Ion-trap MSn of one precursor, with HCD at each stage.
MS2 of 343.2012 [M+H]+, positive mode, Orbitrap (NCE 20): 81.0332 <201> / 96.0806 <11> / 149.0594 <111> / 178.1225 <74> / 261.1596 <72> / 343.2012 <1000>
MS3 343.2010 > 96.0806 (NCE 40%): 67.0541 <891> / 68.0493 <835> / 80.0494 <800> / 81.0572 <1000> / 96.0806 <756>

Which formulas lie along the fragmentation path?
C20H27N2O3+ -(C14H17NO3)-> C6H10N+
formula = C20H26N2O3
smiles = CCOc1ccccc1C(=O)NCC1CCN(Cc2ccco2)CC1
